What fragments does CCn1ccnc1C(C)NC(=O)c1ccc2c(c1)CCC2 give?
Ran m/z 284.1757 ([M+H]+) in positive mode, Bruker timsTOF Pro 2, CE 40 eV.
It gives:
91.0553 [0.03]
95.0612 [0.47]
97.0768 [0.03]
108.0689 [0.04]
115.0553 [0.10]
117.0706 [0.19]
123.0925 [1.00]
145.0659 [0.59]
Ion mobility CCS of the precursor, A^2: 173.9
